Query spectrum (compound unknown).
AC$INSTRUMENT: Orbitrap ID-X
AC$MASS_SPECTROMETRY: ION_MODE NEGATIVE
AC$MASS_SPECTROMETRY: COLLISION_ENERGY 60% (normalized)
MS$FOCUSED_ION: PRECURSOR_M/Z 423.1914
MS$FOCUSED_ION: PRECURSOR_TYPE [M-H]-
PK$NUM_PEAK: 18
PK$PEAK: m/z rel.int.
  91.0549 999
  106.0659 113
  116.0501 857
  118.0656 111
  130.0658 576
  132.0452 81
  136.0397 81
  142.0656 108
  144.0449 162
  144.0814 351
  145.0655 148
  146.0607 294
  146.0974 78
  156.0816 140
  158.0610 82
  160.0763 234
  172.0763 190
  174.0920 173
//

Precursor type [M-H]-; M(neutral) = 423.1914 + 1.0073 = 424.1987 Da.
At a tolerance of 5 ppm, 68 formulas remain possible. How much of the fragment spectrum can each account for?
C18H29N6O4P -0.3 ppm, 100%
C19H29ClN6O3 -0.7 ppm, 100%
C17H25FN8O4 +0.9 ppm, 100%
C24H28N2O5 -2.7 ppm, 100%
C22H27F3N2O3 +3.1 ppm, 100%
Parsimony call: C24H28N2O5 (-2.7 ppm, RDBE 12) beats C18H29N6O4P, which covers the fragments equally but needs more heteroatom kinds.
How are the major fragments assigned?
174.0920 C11H12NO-, loss of C13H15NO4
172.0763 C11H10NO-, loss of C13H17NO4
160.0763 C10H10NO-, loss of C14H17NO4
146.0607 C9H8NO-, loss of C15H19NO4
144.0814 C10H10N-, loss of C14H17NO5
144.0449 C9H6NO-, loss of C15H21NO4
130.0658 C9H8N-, loss of C15H19NO5
116.0501 C8H6N-, loss of C16H21NO5
91.0549 C7H7-, loss of C17H20N2O5
Substructures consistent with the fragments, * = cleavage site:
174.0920 *CN1C(=O)C(*)CCc2ccccc21
172.0763 *CN1C(=O)C(*)CCc2ccccc21
130.0658 *NC(*)CCc1ccccc1
91.0549 *Cc1ccccc1
Chemical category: Organic acids and derivatives > Carboxylic acids and derivatives > Amino acids, peptides, and analogues
Taken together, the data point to benazepril (C24H28N2O5; CCOC(=O)C(CCc1ccccc1)NC1CCc2ccccc2N(CC(=O)O)C1=O).
